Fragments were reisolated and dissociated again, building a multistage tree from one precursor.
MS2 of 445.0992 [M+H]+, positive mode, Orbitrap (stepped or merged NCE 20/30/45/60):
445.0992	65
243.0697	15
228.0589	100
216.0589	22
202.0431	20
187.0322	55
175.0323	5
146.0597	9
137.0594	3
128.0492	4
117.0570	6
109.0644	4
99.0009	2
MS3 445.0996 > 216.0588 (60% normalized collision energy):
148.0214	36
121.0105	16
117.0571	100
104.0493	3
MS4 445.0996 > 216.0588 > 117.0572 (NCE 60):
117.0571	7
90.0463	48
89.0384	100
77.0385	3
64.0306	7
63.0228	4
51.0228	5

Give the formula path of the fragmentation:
C20H21N4O4S2+ -(C9H11NO4S)-> C11H10N3S+
- State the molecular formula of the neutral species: C20H20N4O4S2
- Name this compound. 2,5-DIMETHOXY-N-({2-METHYL-6-PHENYLIMIDAZO[2,1-B][1,3,4]THIADIAZOL-5-YL}METHYL)BENZENE-1-SULFONAMIDE
- Structure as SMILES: COc1ccc(OC)c(S(=O)(=O)NCc2c(-c3ccccc3)nc3sc(C)nn23)c1
